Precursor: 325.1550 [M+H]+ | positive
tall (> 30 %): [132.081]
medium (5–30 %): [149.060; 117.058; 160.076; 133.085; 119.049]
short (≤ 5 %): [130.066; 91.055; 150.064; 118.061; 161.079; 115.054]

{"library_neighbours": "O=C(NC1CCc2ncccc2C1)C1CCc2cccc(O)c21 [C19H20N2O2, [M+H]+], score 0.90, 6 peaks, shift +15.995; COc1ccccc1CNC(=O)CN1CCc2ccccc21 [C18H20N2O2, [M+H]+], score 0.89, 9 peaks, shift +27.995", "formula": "C19H20N2O3", "fragments": "160.076 C10H10NO+; 149.060 C9H9O2+; 132.081 C9H10N+; 130.066 C9H8N+; 119.049 C8H7O+; 117.058 C8H7N+", "diagnostic_ions": "91.055 = benzyl/tropylium", "smiles": "c1cnc2c(c1)CCCC2C(=O)NCc1cccc(C(=O)OC)c1", "instrument": "Bruker timsTOF Pro 2", "collision_energy": "40 eV", "ccs": "176.0"}
